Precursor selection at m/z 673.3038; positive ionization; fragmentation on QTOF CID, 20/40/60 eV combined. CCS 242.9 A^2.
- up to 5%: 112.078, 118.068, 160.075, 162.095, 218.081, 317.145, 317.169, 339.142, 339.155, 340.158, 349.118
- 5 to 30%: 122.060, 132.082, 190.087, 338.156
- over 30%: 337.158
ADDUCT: [2M+H]+
FORMULA: C17H21FN2O4
FRAGMENTS: 190.087 C11H12NO2+, 132.082 C6H11FNO+, 122.060 C7H8NO+
GROUPS: amide; lactam; benzene ring; morpholine
SMILES: c1(OCC(=O)N2CCOC(CF)C2)cccc(N2CCCC2=O)c1
